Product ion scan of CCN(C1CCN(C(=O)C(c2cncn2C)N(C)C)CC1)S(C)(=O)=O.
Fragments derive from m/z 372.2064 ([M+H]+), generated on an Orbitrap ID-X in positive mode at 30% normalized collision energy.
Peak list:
58.065=18 [C3H8N+] 82.065=15 [C5H8N+] 83.060=6 [C4H7N2+] 84.044=6 [C4H6NO+] 95.060=5 [C5H7N2+] 123.055=31 [C6H7N2O+] 162.058=58 [C6H12NO2S+] 204.113=100 [C11H14N3O+] 290.154=40 [C12H24N3O3S+] 299.154=16 [C13H23N4O2S+] 327.149=28 [C14H23N4O3S+] 372.206=12 [C16H30N5O3S+]
